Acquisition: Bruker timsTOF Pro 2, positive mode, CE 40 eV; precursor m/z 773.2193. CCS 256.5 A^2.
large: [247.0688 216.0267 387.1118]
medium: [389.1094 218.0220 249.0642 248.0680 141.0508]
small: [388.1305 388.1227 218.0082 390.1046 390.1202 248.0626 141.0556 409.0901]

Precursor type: [2M+H]+. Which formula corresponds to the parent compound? C16H20F2N4OS2. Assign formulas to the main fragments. 387.1118 C16H21F2N4OS2+, 141.0508 C8H7F2+. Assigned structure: CCCNc1nnc(SCC(=O)N(C)C(C)c2ccc(F)c(F)c2)s1.
